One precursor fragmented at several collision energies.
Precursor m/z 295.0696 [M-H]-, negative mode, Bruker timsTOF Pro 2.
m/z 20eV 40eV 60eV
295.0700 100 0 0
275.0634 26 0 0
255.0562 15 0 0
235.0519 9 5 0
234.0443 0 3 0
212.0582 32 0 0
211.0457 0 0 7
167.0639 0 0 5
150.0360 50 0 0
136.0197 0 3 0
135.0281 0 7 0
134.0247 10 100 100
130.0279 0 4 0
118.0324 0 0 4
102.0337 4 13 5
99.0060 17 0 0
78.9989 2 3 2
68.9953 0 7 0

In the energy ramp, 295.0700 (C14H10F3N2O2-) starts as the base peak and 134.0247 (C7H4NO2-) ends as it.
formula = C14H11F3N2O2
smiles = O=C(Nc1ccccc1OCC(F)(F)F)c1ccncc1
